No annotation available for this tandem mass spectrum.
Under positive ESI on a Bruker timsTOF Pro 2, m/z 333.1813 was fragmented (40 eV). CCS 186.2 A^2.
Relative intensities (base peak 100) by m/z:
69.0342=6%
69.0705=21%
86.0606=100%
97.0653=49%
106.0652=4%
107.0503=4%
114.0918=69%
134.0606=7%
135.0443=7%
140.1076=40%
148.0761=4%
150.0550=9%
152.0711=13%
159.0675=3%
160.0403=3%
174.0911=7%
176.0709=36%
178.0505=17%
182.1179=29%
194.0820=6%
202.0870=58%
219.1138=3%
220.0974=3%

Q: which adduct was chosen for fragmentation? [M+H]+
Monoisotopic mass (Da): 332.1736
Write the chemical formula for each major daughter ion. 202.0870 C12H12NO2+, 182.1179 C10H16NO2+, 176.0709 C10H10NO2+, 140.1076 C8H14NO+, 114.0918 C6H12NO+, 97.0653 C6H9O+, 86.0606 C4H8NO+, 69.0705 C5H9+
m/z 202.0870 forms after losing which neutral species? C6H13NO2
Top-ranked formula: C18H24N2O4
Unsaturation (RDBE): 8
Identify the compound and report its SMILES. C1CCCC1C(=O)NC(C)CC(=O)Nc1cc(C(=O)O)ccc1C
